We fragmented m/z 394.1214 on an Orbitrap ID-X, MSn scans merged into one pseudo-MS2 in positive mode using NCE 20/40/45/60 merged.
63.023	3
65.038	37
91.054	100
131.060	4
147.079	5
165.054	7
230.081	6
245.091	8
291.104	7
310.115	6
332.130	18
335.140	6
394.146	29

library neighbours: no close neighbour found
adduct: [M+H]+
formula: C21H19N3O3S
fragments: 245.091 C13H13N2O3+; 230.081 C13H12NO3+; 91.054 C7H7+
diagnostic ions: 91.054 = benzyl/tropylium
smiles: Cc1cc(C(=O)O)ccc1-c1ccc(C=NNC(=S)NCc2ccccc2)o1
